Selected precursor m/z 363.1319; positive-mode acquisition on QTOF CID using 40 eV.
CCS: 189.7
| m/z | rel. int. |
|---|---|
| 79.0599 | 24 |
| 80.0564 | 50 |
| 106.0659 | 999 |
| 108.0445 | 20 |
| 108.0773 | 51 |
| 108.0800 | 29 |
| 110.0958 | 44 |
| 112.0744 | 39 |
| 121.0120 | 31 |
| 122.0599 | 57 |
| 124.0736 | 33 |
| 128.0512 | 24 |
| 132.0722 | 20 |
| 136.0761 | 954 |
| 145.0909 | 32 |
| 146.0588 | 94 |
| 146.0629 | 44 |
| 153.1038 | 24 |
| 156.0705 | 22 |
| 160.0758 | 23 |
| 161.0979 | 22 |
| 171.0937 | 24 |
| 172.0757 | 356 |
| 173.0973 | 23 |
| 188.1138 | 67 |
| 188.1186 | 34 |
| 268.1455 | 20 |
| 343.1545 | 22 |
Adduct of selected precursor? [M+Na]+. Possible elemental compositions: C19H20N2O4 (+1.1 ppm), C18H25ClO4 (-4.3 ppm), C9H19ClF2N10 (-7.0 ppm); 62 CHNOPSFCl formulas within 10 ppm. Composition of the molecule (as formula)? C19H20N2O4. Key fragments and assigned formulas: 172.0757 C11H10NO+, 146.0629 C9H8NO+, 146.0588 C7H9NNaO+, 145.0909 C10H11N+, 136.0761 C8H10NO+, 122.0599 C7H8NO+, 106.0659 C7H8N+. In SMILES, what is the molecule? c1ccc(N2CC(NC(=O)c3cc(OC)ccc3OC)CC2=O)cc1.
